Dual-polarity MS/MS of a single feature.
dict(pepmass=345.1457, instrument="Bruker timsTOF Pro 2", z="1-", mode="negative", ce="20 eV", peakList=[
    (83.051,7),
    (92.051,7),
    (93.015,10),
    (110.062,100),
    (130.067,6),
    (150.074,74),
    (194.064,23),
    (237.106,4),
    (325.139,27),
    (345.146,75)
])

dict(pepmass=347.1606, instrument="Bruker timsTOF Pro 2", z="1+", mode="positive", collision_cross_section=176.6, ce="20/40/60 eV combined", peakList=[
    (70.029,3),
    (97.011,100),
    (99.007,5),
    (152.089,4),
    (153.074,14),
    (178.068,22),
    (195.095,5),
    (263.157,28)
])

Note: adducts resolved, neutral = 346.1530 from 345.1457 as [M-H]-; 346.1533 from 347.1606 as [M+H]+.
- What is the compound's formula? C16H24F2N2O2S
- Exercise: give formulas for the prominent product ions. from the [M+H]+ precursor, 263.157 C15H23N2S+, 195.095 C10H15N2S+, 178.068 C10H12NS+, 153.074 C9H13S+, 97.011 C5H5S+
- Structure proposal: CC(C)CC(NC(=O)N1CCOC(C)(C(F)F)C1)c1cccs1
